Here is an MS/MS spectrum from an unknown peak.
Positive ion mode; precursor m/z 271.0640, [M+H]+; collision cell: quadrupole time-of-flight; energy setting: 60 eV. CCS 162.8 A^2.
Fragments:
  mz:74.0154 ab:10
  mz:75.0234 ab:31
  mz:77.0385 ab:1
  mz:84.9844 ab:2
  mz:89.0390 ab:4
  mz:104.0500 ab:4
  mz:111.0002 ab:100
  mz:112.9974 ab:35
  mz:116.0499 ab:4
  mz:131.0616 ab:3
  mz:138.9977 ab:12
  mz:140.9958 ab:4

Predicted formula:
C15H11ClN2O
Anyone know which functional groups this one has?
amide; benzene ring; indole; aryl chloride
Resolved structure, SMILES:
O=C(Nc1ccc2[nH]ccc2c1)c1cccc(Cl)c1
What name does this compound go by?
3-chloro-N-(1H-indol-5-yl)benzamide
